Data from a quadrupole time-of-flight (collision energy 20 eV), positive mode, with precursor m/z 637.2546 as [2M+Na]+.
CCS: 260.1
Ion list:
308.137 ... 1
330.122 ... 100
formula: C18H17N3O2
